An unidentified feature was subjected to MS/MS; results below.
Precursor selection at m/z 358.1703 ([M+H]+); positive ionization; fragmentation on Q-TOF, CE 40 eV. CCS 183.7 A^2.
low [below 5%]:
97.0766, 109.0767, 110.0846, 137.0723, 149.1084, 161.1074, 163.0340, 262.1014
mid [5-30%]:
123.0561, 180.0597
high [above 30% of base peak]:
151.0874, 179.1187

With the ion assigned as [M+H]+, the free molecule has mass 358.1703 - 1.0073 = 357.1630.
Within 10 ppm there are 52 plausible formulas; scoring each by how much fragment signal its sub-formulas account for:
C15H24FN5O2S -1.3 ppm, 100%
C18H23N5OS +1.9 ppm, 100%
C16H28N3O2PS -2.7 ppm, 100%
C15H21F2N5O3 +5.0 ppm, 100%
C14H23N5O6 -5.1 ppm, 100%
The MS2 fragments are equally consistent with C18H23N5OS and with C14H23N5O6; C18H23N5OS is the formula (+1.9 ppm, RDBE 10).
Taking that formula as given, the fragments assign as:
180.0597 C8H10N3S+, loss of C10H14N2O
179.1187 C10H15N2O+, loss of C8H9N3S
151.0874 C8H11N2O+, loss of C10H13N3S
123.0561 C6H7N2O+, loss of C12H17N3S
110.0846 C6H10N2+, loss of C12H14N3OS
What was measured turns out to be CCn1ccnc1C1OCCCC1Nc1nc(C)nc2scc(C)c12, i.e. C18H23N5OS.
